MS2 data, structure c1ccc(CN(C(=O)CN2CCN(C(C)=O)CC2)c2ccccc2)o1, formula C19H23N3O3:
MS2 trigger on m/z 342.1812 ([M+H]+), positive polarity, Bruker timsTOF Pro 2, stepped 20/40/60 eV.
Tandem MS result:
<pre>
70.0654: 56 (C4H8N+)
81.0337: 682 (C5H5O+)
99.0919: 330 (C5H11N2+)
112.0761: 117 (C6H10NO+)
139.0869: 58 (C7H11N2O+)
141.1026: 999 (C7H13N2O+)
260.1397: 97 (C14H18N3O2+)
342.1815: 302 (C19H24N3O3+)
</pre>
CCS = 186.3
